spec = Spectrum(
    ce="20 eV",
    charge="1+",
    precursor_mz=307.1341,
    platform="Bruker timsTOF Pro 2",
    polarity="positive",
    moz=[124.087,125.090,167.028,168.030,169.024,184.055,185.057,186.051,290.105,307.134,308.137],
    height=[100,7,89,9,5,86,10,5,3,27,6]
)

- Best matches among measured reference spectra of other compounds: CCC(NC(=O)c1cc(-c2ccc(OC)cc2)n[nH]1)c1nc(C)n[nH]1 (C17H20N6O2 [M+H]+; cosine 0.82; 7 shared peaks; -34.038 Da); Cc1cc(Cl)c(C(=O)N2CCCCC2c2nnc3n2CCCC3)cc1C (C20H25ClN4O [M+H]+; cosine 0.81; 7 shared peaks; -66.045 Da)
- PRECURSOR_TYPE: [M+H]+
- What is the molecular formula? C13H18N6OS
- Which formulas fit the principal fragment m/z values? 184.055 C7H10N3OS+, 167.028 C7H7N2OS+, 124.087 C6H10N3+
- In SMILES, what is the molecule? CCc1n[nH]c(C(C)Sc2nnc(C)c(C)c2C(N)=O)n1
- What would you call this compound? 3-{[1-(3-ethyl-1H-1,2,4-triazol-5-yl)ethyl]sulfanyl}-5,6-dimethylpyridazine-4-carboxamide
